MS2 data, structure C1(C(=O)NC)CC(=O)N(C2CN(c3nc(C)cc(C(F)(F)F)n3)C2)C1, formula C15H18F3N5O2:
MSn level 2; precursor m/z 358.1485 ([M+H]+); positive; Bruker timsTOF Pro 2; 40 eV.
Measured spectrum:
|mass|RA|annotation|
|---:|---:|---:|
|340.1389|0.04|C15H17F3N5O+|
|281.1016|0.04|C13H12F3N4+|
|245.1026|0.03||
|228.0754|0.12|C10H9F3N3+|
|216.0749|1.00|C9H9F3N3+|
|196.0689|0.05||
|190.0595|0.46|C7H7F3N3+|
|181.0978|0.02|C9H13N2O2+|
|170.0528|0.04|C7H6F2N3+|
|161.0328|0.07|C6H4F3N2+|
|126.0556|0.14|C6H8NO2+|
|122.0609|0.03||
